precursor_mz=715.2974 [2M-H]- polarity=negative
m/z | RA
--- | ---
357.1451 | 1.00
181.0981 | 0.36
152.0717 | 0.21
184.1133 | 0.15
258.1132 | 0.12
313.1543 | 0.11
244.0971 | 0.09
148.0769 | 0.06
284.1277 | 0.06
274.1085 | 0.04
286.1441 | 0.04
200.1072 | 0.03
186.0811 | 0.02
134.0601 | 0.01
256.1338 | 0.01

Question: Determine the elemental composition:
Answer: C19H22N2O5
Question: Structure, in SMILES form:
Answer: Cc1cc(C2(NC(=O)CCc3ccc(C(=O)O)cc3)CCOCC2)on1
Question: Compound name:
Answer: 4-(2-{[4-(3-methyl-1,2-oxazol-5-yl)oxan-4-yl]carbamoyl}ethyl)benzoic acid
Question: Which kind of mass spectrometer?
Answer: Bruker timsTOF Pro 2
Question: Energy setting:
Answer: 60 eV
Question: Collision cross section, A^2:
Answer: 274.4
